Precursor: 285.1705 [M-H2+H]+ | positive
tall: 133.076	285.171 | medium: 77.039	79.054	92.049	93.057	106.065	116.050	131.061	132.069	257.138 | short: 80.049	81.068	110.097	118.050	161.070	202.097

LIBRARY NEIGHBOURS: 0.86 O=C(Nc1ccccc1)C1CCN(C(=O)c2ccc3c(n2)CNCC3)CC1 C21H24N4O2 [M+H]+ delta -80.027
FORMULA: C16H22N4O
NEUTRAL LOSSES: C2H4 (ethylene) to 257.138
GROUPS: amide; primary amine; secondary amine; pyridine; pyrrolidine
SMILES: NC1CN(C(=O)c2ccc3c(n2)CNCC3)CC12CCC2
INSTRUMENT: Bruker timsTOF Pro 2
COLLISION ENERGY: 20/40/60 eV combined
CCS: 178.6
